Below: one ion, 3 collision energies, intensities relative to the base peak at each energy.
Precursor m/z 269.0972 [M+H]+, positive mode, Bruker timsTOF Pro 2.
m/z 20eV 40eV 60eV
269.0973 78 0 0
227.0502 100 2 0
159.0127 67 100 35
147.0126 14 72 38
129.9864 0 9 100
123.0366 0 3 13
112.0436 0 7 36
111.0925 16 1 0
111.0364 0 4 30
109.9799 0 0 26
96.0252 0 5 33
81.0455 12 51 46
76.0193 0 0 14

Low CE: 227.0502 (C9H9ClFN4+) most intense. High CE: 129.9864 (C5H2ClFN+) most intense.
Q: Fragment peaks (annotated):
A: 227.0502 C9H9ClFN4+; 159.0127 C6H5ClFN2+; 147.0126 C5H5ClFN2+; 129.9864 C5H2ClFN+; 112.0436 C5H5FN2+; 111.0925 C6H11N2+; 109.9799 C5HClN+; 96.0252 C5H3FN+
Q: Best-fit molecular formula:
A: C12H14ClFN4
Q: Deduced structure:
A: CC(C)n1cc(CNc2ncc(F)cc2Cl)cn1
Q: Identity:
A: 3-chloro-5-fluoro-N-{[1-(propan-2-yl)-1H-pyrazol-4-yl]methyl}pyridin-2-amine
